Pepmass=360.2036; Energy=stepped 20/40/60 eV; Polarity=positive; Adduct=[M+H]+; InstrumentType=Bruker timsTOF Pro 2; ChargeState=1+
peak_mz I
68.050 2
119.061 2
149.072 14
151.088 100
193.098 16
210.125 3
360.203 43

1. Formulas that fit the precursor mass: C10H27ClFN9O2 (+0.8 ppm), C18H25N5O3 (+1.6 ppm), C15H31F2NO4S (+6.0 ppm); 40 CHNOPSFCl formulas within 10 ppm
2. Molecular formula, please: C18H25N5O3
3. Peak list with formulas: 193.098 C10H13N2O2+, 151.088 C8H11N2O+, 149.072 C8H9N2O+
4. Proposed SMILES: COc1cc(C)nc(CCNC(=O)c2nn(C)c3c2CC(C)OC3C)n1
